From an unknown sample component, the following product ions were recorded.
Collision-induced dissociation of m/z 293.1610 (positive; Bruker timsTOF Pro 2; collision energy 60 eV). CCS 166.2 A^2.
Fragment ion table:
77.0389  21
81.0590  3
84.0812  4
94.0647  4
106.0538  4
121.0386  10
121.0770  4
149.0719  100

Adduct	[M+H]+
Formula	C14H20N4O3
Smiles	NC(=O)C1(O)CCCN(C(=O)c2[nH]nc3c2CCCC3)C1
